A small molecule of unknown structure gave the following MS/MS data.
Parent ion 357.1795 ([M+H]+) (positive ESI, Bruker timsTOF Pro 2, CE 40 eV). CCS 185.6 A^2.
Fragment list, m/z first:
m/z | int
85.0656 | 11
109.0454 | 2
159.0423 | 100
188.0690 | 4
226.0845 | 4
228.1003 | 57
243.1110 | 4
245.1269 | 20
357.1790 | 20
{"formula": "C18H23F3N2O2", "smiles": "O=C(NC1CCN(Cc2ccc(C(F)(F)F)cc2)C1)C1CCOCC1"}
